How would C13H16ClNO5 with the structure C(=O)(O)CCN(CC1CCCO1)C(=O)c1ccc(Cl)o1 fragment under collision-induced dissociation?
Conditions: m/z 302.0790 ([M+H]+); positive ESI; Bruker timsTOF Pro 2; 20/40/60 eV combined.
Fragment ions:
+++ [> 30 %]: [128.974, 242.058, 302.080]
++ [5–30 %]: [72.985, 85.066, 96.082, 158.001, 200.011, 284.069]
+ [≤ 5 %]: [100.980, 114.092, 156.102]
